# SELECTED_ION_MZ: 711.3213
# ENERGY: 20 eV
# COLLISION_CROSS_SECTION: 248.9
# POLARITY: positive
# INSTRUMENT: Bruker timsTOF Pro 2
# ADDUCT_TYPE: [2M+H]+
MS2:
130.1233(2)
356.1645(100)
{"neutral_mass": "355.1566", "formula": "C16H25N3O4S", "precursor_ion": "C32H51N6O8S2+", "smiles": "CCC1CN(C(=O)NCc2cccc(NS(C)(=O)=O)c2)CC(C)O1"}
